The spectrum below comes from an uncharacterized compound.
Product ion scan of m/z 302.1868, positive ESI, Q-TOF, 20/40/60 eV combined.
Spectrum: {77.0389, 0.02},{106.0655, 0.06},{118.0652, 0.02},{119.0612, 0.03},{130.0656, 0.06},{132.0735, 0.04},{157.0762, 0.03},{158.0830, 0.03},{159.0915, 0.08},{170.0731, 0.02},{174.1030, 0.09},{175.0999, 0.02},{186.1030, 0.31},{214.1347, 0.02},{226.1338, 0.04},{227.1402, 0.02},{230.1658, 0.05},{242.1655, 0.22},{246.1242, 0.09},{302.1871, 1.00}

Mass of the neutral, [M+H]+ basis: 302.1868 - 1.0073 = 301.1795 Da
With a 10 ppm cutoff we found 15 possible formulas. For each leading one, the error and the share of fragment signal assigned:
C8H25FN7O2P +1.3 ppm, 83%
C17H23N3O2 +1.6 ppm, 93%
C10H20FN9O +6.8 ppm, 77%
Preferred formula C17H23N3O2 -- +1.6 ppm, RDBE 8, strongest fragment support.
Assigned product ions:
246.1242 C13H16N3O2+, loss of butene (C4H8)
242.1655 C15H20N3+, loss of C2H4O2
186.1030 C11H12N3+, loss of C6H12O2
174.1030 C10H12N3+, loss of C7H12O2
159.0915 C10H11N2+, loss of C7H13NO2
Which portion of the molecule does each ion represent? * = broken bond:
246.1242 *c1nn(-c2ccccc2)c(NC(=O)COC)c1C
174.1030 *Nc1c(C)c(*)nn1-c1ccccc1
159.0915 *c1nn(-c2ccccc2)c(*)c1C
So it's COCC(=O)Nc1c(C)c(C(C)(C)C)nn1-c1ccccc1, which fits C17H23N3O2.
